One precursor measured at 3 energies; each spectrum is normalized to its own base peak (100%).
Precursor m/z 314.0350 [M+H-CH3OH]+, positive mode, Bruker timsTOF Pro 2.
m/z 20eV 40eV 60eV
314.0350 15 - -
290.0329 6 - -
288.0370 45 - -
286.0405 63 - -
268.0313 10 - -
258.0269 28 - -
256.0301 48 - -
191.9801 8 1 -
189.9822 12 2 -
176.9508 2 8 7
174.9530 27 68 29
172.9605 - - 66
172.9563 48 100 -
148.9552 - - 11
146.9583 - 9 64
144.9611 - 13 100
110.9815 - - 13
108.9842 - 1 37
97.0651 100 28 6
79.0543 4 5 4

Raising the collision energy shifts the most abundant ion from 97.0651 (C6H9O+) to 144.9611 (C6H3Cl2+).
- Suggest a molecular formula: C15H17Cl2NO4
- Structure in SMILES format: COC(=O)C1(CNC(=O)c2cc(Cl)ccc2Cl)CCOCC1
- Common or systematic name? methyl 4-{[(2,5-dichlorophenyl)formamido]methyl}oxane-4-carboxylate
